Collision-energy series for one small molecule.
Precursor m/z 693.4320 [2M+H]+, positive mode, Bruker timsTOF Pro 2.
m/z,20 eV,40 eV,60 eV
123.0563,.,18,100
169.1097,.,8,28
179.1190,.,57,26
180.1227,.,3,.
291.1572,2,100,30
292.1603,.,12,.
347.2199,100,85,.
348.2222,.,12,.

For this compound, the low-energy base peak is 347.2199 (C17H27N6O2+) and the high-energy base peak is 123.0563 (C6H7N2O+).
Assigned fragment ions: 347.2199 C17H27N6O2+, 291.1572 C13H19N6O2+, 179.1190 C10H15N2O+, 169.1097 C7H13N4O+, 123.0563 C6H7N2O+. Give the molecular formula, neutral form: C17H26N6O2. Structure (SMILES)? CCc1c(C(=O)N2CCC(c3nc(=O)[nH][nH]3)CC2)cnn1C(C)(C)C. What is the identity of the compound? 5-[1-(1-tert-butyl-5-ethyl-1H-pyrazole-4-carbonyl)piperidin-4-yl]-2,3-dihydro-1H-1,2,4-triazol-3-one.
